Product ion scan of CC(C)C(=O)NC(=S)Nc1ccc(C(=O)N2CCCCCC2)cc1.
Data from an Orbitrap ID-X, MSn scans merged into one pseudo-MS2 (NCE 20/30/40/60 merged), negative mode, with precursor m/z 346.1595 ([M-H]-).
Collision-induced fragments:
mz = np.array([86.061, 242.130, 287.176, 116.038, 217.135, 346.159, 41.998, 57.975, 92.051, 117.046, 172.052])
intensity = np.array([100, 56, 46, 30, 26, 14, 11, 10, 6, 6, 3])
